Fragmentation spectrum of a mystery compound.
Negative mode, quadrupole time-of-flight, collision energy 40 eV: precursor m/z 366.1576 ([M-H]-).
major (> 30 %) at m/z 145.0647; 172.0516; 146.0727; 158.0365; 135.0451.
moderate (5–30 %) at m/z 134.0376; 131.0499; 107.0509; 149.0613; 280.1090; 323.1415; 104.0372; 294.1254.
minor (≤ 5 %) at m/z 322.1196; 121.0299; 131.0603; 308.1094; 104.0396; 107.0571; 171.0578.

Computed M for [M-H]-: 366.1576 + 1.0073 = 367.1649
Neutral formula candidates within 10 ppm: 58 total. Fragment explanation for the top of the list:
C19H21N5O3 +1.2 ppm, 99%
C16H22FN5O4 -1.9 ppm, 97%
C14H22ClN9O +3.5 ppm, 99%
C13H22N9O2P +4.0 ppm, 99%
Tied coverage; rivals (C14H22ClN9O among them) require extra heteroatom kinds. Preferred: C19H21N5O3, +1.2 ppm, RDBE 12.
With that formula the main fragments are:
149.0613 C9H9O2-, loss of C10H11N5O
145.0647 C10H9O-, loss of C9H11N5O2
135.0451 C8H7O2-, loss of C11H13N5O
131.0499 C9H7O-, loss of C10H13N5O2
121.0299 C7H5O2-, loss of C12H15N5O
107.0509 C7H7O-, loss of C12H13N5O2
Fragment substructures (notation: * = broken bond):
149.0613 *Cc1ccc(OC)c(OC)c1
135.0451 *c1ccc(OC)c(OC)c1
Thus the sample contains 3-(3,4-dimethoxyphenyl)-N-[3-(5-methyl-1H-1,2,3,4-tetrazol-1-yl)phenyl]propanamide (C19H21N5O3), drawn as COc1ccc(CCC(=O)Nc2cccc(-n3nnnc3C)c2)cc1OC.
